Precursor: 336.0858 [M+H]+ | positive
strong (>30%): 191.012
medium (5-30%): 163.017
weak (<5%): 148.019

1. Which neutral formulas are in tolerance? C10H19ClFNO8 (+0.6 ppm), C14H13F4NO4 (+1.4 ppm), C13H11F2N7S (+6.1 ppm); 86 CHNOPSFCl formulas within 10 ppm
2. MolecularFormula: C14H13F4NO4
3. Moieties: ester, amide, methoxy, benzene ring, morpholine, trifluoromethyl, aryl fluoride
4. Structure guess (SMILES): COC(=O)C1CN(C(=O)c2ccc(F)cc2C(F)(F)F)CCO1
5. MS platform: Bruker timsTOF Pro 2
6. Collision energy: 40 eV
7. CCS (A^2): 161.2
